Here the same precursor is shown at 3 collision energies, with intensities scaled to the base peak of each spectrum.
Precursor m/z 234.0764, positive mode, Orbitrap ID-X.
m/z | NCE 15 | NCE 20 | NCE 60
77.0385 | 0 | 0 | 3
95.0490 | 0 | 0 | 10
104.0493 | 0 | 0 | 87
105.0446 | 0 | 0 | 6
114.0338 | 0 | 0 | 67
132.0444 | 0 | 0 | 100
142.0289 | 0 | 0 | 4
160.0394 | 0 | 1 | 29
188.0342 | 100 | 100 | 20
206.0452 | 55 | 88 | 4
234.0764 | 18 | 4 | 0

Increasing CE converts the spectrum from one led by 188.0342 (C10H6NO3+) to one led by 132.0444 (C8H6NO+).
{"adduct": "[M+H]+", "fragments": "206.0452 C10H8NO4+, 188.0342 C10H6NO3+, 160.0394 C9H6NO2+, 132.0444 C8H6NO+, 114.0338 C8H4N+, 104.0493 C7H6N+", "formula": "C12H11NO4", "class": "Quinolones and derivatives", "smiles": "c1cccc2c1NC(=O)C(=O)C2C(=O)OCC"}
